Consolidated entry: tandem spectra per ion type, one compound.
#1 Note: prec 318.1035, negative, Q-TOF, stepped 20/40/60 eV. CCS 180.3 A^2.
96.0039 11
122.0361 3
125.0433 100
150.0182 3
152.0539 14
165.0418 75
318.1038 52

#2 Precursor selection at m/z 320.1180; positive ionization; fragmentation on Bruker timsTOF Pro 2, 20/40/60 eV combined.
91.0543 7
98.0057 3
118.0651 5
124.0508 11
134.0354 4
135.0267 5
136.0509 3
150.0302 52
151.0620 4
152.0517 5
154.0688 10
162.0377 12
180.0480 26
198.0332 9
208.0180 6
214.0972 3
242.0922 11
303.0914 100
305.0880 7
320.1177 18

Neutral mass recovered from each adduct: 319.1108 from 318.1035 as [M-H]-, 319.1107 from 320.1180 as [M+H]+.
Question: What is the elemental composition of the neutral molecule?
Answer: C14H17N5O2S
Question: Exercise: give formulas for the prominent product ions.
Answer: from the [M-H]- precursor, 165.0418 C6H5N4O2-, 152.0539 C8H10NS-, 122.0361 C5H4N3O-, 96.0039 C5H4S-
Question: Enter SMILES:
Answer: Cn1cc(C(N)=O)c(NC(=O)c2scnc2C2CCCC2)n1
